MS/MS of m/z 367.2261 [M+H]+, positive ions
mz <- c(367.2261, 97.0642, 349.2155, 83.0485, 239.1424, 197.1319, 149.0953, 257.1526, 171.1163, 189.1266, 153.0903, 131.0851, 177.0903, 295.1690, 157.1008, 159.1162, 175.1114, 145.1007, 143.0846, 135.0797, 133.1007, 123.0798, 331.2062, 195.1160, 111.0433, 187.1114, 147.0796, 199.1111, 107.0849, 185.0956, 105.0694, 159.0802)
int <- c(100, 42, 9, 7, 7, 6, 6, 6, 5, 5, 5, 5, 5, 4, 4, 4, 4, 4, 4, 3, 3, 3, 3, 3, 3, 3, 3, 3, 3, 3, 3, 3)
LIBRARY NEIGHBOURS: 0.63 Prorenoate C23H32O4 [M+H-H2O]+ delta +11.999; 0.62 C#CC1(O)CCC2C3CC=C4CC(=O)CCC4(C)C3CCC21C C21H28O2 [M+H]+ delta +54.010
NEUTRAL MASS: 366.2195
FORMULA: C24H30O3
PRECURSOR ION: C24H31O3+
FRAGMENTS: 349.2155 C24H29O2+; 239.1424 C17H19O+; 197.1319 C15H17+; 97.0642 C6H9O+; 83.0485 C5H7O+
CLASS: Steroids and steroid derivatives / Steroid lactones
SMILES: CC12CCC(=O)C=C1C1CC1C1C2CCC2(C)C1C1CC1C21CCC(=O)O1
NAME: Drospirenone
INSTRUMENT: Orbitrap ID-X
COLLISION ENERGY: NCE 20%
